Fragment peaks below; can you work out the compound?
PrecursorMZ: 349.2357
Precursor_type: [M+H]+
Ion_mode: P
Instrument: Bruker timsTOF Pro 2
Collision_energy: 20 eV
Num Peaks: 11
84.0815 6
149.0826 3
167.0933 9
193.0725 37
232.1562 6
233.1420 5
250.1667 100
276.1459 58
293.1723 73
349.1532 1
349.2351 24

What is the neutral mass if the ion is [M+H]+? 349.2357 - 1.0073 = 348.2284 Da.
Neutral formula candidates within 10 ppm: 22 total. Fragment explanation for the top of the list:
C17H28N6O2 +3.0 ppm, 100%
C17H36N2OS2 +4.4 ppm, 97%
C12H29ClN10 +5.5 ppm, 97%
C16H32N2O6 +6.9 ppm, 98%
Given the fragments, C17H28N6O2 is the most plausible formula (+3.0 ppm; RDBE 7).
Explained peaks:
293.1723 C13H21N6O2+, loss of butene (C4H8)
276.1459 C13H18N5O2+, loss of C4H11N
250.1667 C12H20N5O+, loss of C5H9NO
233.1420 C12H17N4O+, loss of C5H12N2O
232.1562 C12H18N5+, loss of C5H11NO2
167.0933 C7H11N4O+, loss of C10H18N2O
84.0815 C5H10N+, loss of C12H19N5O2; tetrahydropyridinium (piperidine type)
Proposed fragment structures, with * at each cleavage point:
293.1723 *NC(=O)N1CCC(NC(=O)c2cc(C)nc(NC)n2)CC1
276.1459 *C(=O)N1CCC(NC(=O)c2cc(C)nc(NC)n2)CC1
250.1667 *N1CCC(NC(=O)c2cc(C)nc(NC)n2)CC1
233.1420 *CCC(CC*)NC(=O)c1cc(C)nc(NC)n1
Compound: CNc1nc(C)cc(C(=O)NC2CCN(C(=O)NC(C)(C)C)CC2)n1; Formula: C17H28N6O2
